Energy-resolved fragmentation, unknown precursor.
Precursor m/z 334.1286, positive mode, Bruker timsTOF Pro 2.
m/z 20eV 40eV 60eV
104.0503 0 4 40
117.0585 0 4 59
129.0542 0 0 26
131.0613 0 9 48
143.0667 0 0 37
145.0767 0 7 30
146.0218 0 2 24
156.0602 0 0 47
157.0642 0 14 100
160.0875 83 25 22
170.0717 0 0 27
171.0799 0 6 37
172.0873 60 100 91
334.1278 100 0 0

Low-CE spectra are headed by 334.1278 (C16H15F3N5+); high-CE spectra are headed by 157.0642 (C9H7N3+).
Determine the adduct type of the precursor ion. [M+H]+
What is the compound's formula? C16H14F3N5
Inferred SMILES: Cn1cc(CNc2cc(C(F)(F)F)ccn2)c(-c2ccncc2)n1
Best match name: N-{[1-methyl-3-(pyridin-4-yl)-1H-pyrazol-4-yl]methyl}-4-(trifluoromethyl)pyridin-2-amine
